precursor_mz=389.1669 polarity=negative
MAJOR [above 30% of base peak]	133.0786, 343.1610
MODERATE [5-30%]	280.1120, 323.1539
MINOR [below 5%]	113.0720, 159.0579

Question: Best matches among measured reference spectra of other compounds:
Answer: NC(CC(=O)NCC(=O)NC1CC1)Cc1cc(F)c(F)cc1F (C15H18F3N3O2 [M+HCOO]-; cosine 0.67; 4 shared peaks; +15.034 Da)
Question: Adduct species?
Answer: [M+HCOO]-
Question: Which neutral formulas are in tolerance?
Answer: C15H25FN4O2S (+1.4 ppm), C14H24N4O6 (-2.6 ppm), C19H30Cl2O (+3.9 ppm), C12H23F3N4O4 (+4.5 ppm), C19H27ClF2O (-9.2 ppm); 50 CHNOPSFCl formulas within 10 ppm
Question: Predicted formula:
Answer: C15H25FN4O2S
Question: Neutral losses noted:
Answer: CH2O2 (formic acid from the adduct) to 343.1610
Question: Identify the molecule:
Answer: 2-({[1-(4-tert-butyl-1,3-thiazol-2-yl)ethyl]carbamoyl}amino)-N-(2-fluoroethyl)propanamide
Question: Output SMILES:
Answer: CC(NC(=O)NC(C)c1nc(C(C)(C)C)cs1)C(=O)NCCF
Question: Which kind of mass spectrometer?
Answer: Bruker timsTOF Pro 2
Question: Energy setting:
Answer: 20 eV
Question: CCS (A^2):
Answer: 199.2
